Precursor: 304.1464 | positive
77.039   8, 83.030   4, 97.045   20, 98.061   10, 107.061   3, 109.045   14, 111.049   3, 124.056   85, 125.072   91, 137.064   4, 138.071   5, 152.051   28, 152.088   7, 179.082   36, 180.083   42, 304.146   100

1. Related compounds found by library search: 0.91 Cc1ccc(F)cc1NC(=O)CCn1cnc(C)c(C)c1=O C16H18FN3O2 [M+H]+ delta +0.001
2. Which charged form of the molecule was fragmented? [M+H]+
3. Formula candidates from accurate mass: C16H18FN3O2 (+2.7 ppm), C16H21N3OS (-4.7 ppm), C13H22ClF4N (+4.7 ppm); 27 CHNOPSFCl formulas within 10 ppm
4. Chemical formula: C16H18FN3O2
5. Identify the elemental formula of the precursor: C16H19FN3O2+
6. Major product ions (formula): 180.083 C10H11FNO+, 179.082 C9H11N2O2+, 124.056 C7H7FN+
7. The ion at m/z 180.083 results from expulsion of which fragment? C6H8N2O
8. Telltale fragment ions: 109.045 = fluorobenzyl; 77.039 = phenyl
9. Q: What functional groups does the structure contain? amide, benzene ring, pyrimidine, aryl fluoride
10. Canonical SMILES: c1(C)ncn(CCC(=O)Nc2ccc(C)c(F)c2)c(=O)c1C
11. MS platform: Bruker timsTOF Pro 2
12. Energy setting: stepped 20/40/60 eV
13. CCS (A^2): 176.6
